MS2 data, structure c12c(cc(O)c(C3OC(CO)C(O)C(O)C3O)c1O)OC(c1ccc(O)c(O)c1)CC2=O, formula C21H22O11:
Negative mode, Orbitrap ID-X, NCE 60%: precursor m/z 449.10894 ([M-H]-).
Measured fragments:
Minor, ≤ 5 %: 81.03416 [C5H5O-] 83.01345 [C4H3O2-] 109.02927 [C6H5O2-] 167.03448 [C8H7O4-]
Intermediate, 5–30 %: 65.00289 [C4HO-] 97.02914 [C5H5O2-] 107.01343 [C6H3O2-] 121.02927 [C7H5O2-] 125.02408 [C6H5O3-] 137.02403 [C7H5O3-] 149.02414 [C8H5O3-] 151.00322 [C7H3O4-] 163.00328 [C8H3O4-] 165.01895 [C8H5O4-] 193.01338 [C9H5O5-]
Dominant, > 30 %: 135.04485 [C8H7O2-]
